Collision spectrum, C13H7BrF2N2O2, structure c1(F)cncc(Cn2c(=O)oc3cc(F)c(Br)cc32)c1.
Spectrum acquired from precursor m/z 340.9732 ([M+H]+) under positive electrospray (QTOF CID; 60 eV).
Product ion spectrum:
  83.0297 = 10
  84.0378 = 14
  91.0424 = 3
  110.0405 = 15
  111.0486 = 100
CCS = 170.1
